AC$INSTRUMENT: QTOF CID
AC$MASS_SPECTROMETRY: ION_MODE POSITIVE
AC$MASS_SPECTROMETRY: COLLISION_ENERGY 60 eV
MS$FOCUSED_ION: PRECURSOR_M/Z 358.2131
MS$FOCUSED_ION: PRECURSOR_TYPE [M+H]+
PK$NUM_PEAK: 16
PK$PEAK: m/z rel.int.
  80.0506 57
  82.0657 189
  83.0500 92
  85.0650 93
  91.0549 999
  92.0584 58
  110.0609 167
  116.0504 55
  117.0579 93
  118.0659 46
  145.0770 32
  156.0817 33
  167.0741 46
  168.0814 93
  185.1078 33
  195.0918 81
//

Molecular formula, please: C20H27N3O3
What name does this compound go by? 1-[4-(3-benzyl-1,2,4-oxadiazol-5-yl)-4-methoxypiperidin-1-yl]-2-methylbutan-1-one
Any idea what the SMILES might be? CCC(C)C(=O)N1CCC(OC)(c2nc(Cc3ccccc3)no2)CC1
